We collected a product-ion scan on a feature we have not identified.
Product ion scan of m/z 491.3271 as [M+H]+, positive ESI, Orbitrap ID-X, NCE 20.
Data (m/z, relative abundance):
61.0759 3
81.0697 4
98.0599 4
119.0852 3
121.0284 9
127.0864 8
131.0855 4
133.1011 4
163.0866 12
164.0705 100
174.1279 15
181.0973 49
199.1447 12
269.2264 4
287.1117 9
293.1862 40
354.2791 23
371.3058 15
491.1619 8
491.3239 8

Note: [M+H]+ assumed; M = 491.3271 - 1.0073 = 490.3198 Da.
Entry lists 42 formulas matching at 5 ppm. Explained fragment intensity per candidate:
C31H42N2O3 +0.6 ppm, 97%
C21H40F2N8O3 +1.4 ppm, 96%
C28H43FN2O4 -1.8 ppm, 97%
Rather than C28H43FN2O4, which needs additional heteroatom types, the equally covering C31H42N2O3 is selected (+0.6 ppm, RDBE 12).
With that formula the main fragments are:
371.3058 C24H39N2O+, loss of C7H4O2
354.2791 C24H36NO+, loss of C7H7NO2
269.2264 C20H29+, loss of C11H14N2O3
181.0973 C9H13N2O2+, loss of C22H30O
174.1279 C12H16N+, loss of C19H27NO3
164.0705 C9H10NO2+, loss of C22H33NO
163.0866 C9H11N2O+, loss of C22H32O2
127.0864 C6H11N2O+, loss of C25H32O2
121.0284 C7H5O2+, loss of C24H38N2O
Proposed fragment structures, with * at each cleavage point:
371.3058 *NCCNC(=O)CCC=CCC=CCC=CCC=CCC=CCC=CCC
354.2791 *CCNC(=O)CCC=CCC=CCC=CCC=CCC=CCC=CCC
269.2264 *CC=CCC=CCC=CCC=CCC=CCC=CCC
181.0973 *NCCNC(=O)c1ccccc1O
State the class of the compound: Benzoic acids and derivatives
The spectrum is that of Edasalonexent, C31H42N2O3, SMILES CCC=CCC=CCC=CCC=CCC=CCC=CCCC(=O)NCCNC(=O)c1ccccc1O.
